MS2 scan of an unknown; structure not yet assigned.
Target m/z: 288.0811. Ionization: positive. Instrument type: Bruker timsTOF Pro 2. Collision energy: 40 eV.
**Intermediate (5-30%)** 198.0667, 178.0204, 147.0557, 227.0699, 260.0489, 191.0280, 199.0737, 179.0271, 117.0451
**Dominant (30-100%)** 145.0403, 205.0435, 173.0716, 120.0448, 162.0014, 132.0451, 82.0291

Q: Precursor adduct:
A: [M+H]+
Q: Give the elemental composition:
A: C14H13N3O2S
Q: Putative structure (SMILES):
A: CCn1c(SCc2ccon2)nc2ccccc2c1=O
